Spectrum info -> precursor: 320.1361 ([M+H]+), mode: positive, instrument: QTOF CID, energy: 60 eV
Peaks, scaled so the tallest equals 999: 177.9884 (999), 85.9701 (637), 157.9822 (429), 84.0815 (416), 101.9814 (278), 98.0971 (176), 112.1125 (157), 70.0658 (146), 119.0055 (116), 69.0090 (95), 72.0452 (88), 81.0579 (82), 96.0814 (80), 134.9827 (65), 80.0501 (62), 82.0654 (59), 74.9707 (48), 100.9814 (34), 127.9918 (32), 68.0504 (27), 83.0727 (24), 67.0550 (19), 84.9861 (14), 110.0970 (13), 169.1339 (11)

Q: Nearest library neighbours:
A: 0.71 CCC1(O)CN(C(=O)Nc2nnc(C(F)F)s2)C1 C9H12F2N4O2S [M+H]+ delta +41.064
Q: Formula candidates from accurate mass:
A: C15H13N9 (-1.8 ppm), C11H24ClF2N3OS (-2.6 ppm), C12H19F2N5OS (+3.1 ppm), C14H17F4N3O (-6.1 ppm); 40 CHNOPSFCl formulas within 10 ppm
Q: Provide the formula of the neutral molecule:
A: C12H19F2N5OS
Q: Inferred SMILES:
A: CN(CC1(N(C)C)CCC1)C(=O)Nc1nnc(C(F)F)s1
